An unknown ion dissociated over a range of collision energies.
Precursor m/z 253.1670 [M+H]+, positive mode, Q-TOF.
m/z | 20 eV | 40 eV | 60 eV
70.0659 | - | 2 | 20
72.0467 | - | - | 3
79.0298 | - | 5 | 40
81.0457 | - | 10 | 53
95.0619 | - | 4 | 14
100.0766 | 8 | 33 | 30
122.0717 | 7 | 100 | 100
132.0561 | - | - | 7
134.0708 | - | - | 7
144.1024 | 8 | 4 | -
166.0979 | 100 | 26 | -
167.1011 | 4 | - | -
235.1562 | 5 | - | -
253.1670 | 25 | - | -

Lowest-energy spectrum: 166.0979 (C8H12N3O+) on top. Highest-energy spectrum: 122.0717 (C6H8N3+) on top.
1. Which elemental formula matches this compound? C12H20N4O2
2. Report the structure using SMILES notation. CN(CC(O)CN1CCOCC1)c1cnccn1
